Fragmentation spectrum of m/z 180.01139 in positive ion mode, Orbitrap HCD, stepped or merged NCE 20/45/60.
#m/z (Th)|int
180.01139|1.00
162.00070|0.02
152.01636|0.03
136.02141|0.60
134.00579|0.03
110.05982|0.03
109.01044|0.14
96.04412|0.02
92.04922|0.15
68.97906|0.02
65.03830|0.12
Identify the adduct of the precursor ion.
[M+H]+
Formula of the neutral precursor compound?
C8H5NO2S
Unsaturation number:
7
Substructure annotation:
carboxylic acid, pyridine, thiophene
Inferred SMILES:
c1ccc2cc(C(=O)O)sc2n1
